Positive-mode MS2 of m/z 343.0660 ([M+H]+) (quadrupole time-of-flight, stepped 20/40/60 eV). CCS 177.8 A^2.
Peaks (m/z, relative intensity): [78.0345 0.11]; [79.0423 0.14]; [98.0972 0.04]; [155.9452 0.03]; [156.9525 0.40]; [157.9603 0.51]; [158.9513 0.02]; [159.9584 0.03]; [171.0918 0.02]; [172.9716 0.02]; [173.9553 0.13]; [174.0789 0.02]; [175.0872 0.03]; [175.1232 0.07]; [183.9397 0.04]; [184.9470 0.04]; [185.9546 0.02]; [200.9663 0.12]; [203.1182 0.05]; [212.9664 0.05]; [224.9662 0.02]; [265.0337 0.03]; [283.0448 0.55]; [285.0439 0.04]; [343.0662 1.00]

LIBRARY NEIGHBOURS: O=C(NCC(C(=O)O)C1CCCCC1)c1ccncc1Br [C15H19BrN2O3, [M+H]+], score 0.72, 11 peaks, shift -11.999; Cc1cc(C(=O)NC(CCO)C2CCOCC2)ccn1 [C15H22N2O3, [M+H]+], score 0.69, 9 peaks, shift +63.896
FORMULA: C14H19BrN2O3
GROUPS: ester, amide, methoxy, pyridine, aryl bromide
SMILES: CCC(CC)C(NC(=O)c1ccncc1Br)C(=O)OC
